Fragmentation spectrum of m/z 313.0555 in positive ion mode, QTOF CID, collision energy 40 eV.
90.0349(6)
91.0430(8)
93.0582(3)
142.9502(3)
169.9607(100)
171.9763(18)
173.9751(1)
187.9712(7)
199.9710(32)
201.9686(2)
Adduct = [M+H]+
Formula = C13H17BrN2O2
Smiles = COc1ncc(Br)cc1CN1CC2C(CO)C2C1
